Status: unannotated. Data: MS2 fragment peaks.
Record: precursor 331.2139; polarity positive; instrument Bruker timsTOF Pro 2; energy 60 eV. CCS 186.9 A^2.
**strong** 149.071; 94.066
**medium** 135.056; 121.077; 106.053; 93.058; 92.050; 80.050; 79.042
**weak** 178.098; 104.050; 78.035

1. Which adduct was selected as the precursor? [M+H]+
2. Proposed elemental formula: C18H26N4O2
3. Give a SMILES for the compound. CN(C)c1ccc(C(=O)N2CCCC(C(=O)NCC3CC3)C2)cn1
